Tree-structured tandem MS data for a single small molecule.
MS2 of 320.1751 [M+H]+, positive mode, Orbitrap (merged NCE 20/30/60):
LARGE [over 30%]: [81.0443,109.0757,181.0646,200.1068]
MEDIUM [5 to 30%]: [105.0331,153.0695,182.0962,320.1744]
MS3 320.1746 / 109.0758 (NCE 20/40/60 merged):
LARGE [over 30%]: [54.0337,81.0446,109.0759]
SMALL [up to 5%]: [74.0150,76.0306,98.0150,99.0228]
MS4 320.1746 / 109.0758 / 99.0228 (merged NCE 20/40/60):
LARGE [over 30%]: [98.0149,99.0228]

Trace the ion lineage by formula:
C20H22N3O+, minus C14H13NO gives C6H9N2+
formula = C20H21N3O
smiles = CCn1cc(CN(C)C(=O)c2ccc(-c3ccccc3)cc2)cn1
